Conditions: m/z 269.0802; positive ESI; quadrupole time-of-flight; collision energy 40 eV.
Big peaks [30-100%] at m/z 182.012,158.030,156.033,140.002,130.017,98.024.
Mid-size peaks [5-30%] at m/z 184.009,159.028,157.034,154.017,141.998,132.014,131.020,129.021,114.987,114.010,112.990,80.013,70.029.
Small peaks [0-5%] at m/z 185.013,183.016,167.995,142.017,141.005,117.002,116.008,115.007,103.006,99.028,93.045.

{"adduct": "[M+H]+", "formula": "C11H13ClN4O2", "groups": "imide; pyrimidine; aryl chloride", "smiles": "CC(C)N1C(=O)CC(Nc2ncc(Cl)cn2)C1=O"}
